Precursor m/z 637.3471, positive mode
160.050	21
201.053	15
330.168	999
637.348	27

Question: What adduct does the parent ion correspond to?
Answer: [2M+Na]+
Question: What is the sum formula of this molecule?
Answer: C17H25NO4
Question: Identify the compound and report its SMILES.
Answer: COc1cc(C)ccc1OCC(=O)N1CCCC(C)(O)CC1
Question: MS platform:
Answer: Bruker timsTOF Pro 2
Question: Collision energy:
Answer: stepped 20/40/60 eV
Question: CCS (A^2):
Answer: 255.9
